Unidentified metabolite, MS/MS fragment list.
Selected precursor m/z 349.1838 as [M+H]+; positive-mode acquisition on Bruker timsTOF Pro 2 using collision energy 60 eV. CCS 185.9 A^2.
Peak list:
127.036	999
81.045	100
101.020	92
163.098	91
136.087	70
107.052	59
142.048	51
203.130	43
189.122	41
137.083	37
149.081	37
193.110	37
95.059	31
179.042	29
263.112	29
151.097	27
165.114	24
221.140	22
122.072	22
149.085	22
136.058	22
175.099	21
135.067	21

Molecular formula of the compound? C18H22F2N4O. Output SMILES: CN(Cc1ccc(F)c(F)c1)c1cc(N2CCC(C)(O)CC2)ncn1.
